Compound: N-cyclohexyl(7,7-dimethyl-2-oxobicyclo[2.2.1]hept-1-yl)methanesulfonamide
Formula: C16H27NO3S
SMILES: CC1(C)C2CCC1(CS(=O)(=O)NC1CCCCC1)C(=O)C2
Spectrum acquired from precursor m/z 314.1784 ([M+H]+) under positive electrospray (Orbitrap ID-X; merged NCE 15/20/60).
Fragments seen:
#MZ  INTENSITY
43.0179  7
67.0543  12
81.0700  28
93.0700  15
100.1118  17
107.0856  12
109.1014  41
123.1169  9
151.1117  32
215.0738  100
232.1004  6
314.1781  22
